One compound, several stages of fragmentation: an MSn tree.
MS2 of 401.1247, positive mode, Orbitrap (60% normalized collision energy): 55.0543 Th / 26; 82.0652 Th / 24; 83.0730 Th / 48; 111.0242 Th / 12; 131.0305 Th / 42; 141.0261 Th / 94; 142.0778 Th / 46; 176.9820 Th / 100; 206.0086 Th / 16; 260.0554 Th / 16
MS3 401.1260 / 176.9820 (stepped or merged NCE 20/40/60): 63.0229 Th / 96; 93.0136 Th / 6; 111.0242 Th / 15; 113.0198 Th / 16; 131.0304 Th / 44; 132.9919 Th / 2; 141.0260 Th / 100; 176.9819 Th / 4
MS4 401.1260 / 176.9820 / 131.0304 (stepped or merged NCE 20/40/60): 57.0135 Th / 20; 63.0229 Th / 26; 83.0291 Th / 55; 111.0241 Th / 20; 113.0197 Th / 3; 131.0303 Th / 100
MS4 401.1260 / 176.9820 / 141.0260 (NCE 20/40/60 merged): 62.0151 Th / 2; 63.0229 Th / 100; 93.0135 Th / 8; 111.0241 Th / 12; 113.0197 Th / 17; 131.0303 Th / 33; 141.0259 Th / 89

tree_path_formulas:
C17H20F3N4O2S+, minus C11H17FN4 gives C6H3F2O2S+
Q: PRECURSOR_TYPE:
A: [M+H]+
Q: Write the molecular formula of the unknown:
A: C17H19F3N4O2S
Q: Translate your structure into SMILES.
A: Cc1ncnc(N(C)C2CCCN(S(=O)(=O)c3cc(F)cc(F)c3)C2)c1F
